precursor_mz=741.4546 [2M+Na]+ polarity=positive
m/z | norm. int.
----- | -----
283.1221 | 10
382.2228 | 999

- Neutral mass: 359.2321
- Chemical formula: C19H29N5O2
- Which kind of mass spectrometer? Bruker timsTOF Pro 2
- CE: 20/40/60 eV combined
- Collision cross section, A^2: 267.4
